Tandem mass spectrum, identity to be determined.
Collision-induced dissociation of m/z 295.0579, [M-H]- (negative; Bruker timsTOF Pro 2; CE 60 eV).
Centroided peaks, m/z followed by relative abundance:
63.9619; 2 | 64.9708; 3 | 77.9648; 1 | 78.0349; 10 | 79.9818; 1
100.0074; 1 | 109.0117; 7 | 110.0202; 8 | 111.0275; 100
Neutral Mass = 296.0653
Formula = C13H16N2O2S2
Rdbe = 7
Smiles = Cc1cc(S(=O)(=O)NC(C)c2cccnc2)c(C)s1
